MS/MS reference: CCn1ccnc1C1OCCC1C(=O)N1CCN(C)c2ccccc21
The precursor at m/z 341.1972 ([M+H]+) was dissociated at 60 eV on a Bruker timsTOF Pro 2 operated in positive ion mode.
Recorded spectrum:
high (above 30% of base peak): 97.040 119.061 123.056 125.071 132.069 133.076 147.092 169.077 171.068 184.100 227.118
mid (5-30%): 97.029 131.061 197.072 199.087 211.087
